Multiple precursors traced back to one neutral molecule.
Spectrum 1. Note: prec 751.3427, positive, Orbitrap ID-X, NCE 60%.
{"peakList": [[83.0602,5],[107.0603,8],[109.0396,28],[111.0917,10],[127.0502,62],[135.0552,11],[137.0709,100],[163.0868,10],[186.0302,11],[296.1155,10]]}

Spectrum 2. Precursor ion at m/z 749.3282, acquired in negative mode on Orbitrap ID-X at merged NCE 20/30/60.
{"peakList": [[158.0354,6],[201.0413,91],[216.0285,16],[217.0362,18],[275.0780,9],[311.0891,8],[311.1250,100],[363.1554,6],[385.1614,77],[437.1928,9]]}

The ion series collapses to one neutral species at 750.3354 from 751.3427 as [M+H]+; 750.3355 from 749.3282 as [M-H]-.
1. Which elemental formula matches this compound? C37H42N12O6
2. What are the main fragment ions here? from the [M+H]+ precursor, 296.1155 C15H14N5O2+; 186.0302 C9H4N3O2+; 137.0709 C7H9N2O+; 135.0552 C7H7N2O+; 109.0396 C5H5N2O+
3. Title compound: STING agonist-3
4. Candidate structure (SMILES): CCn1nc(C)cc1C(=O)Nc1nc2cc(C(N)=O)ccc2n1CC=CCn1c(NC(=O)c2cc(C)nn2CC)nc2cc(C(N)=O)cc(OCCCO)c21
